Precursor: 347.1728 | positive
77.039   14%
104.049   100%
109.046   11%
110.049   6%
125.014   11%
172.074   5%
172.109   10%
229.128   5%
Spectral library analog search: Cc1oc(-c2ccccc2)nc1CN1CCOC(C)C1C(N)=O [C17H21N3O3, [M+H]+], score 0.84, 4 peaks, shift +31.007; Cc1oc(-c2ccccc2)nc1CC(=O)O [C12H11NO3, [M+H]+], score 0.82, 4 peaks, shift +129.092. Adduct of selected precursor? [M+Na]+. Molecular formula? C20H24N2O2. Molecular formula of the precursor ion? C20H24N2NaO2+. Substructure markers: 77.039 = phenyl. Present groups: amide; aniline nitrogen; benzene ring; pyrrolidine. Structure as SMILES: CCOC(C(=O)NC1CCN(c2ccccc2)C1)c1ccccc1. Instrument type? Bruker timsTOF Pro 2. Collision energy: 60 eV. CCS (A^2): 175.3.
